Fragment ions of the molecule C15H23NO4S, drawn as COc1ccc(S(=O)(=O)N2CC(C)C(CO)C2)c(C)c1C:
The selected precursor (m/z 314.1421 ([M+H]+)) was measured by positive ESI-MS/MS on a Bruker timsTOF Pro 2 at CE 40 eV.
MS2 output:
77.039 104 C6H5+
79.055 192 C6H7+
84.082 22 C5H10N+
91.055 403 C7H7+
96.082 43 C6H10N+
98.097 31 C6H12N+
103.055 78 C8H7+
105.034 42
105.070 1000 C8H9+
107.086 233 C8H11+
114.092 72 C6H12NO+
115.055 136 C9H7+
117.070 121 C9H9+
120.057 121 C8H8O+
135.081 161 C9H11O+
151.076 202
199.042 29 C9H11O3S+
